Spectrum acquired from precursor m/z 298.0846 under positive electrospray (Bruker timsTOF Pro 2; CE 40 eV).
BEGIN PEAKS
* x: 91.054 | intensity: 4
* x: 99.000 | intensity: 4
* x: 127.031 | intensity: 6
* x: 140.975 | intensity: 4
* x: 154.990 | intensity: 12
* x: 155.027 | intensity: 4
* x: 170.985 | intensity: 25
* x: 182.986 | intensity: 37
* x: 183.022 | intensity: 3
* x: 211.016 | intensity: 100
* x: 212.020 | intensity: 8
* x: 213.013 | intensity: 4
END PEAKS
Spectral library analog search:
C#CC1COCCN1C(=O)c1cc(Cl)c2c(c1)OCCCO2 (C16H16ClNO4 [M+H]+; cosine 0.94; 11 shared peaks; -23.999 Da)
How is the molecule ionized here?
[M+H]+
Possible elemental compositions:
C13H8FN7O (-0.4 ppm), C14H16ClNO4 (+1.8 ppm), C5H15ClF3N7S (+7.7 ppm); 46 CHNOPSFCl formulas within 10 ppm
Which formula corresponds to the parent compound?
C14H16ClNO4
Which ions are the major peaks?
211.016 C10H8ClO3+, 182.986 C8H4ClO3+, 170.985 C7H4ClO3+, 154.990 C7H4ClO2+, 127.031 C7H8Cl+
List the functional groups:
amide; alcohol; benzene ring; aryl chloride
Resolved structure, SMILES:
C1(CO)CCN1C(=O)c1cc(Cl)c2c(c1)OCCCO2
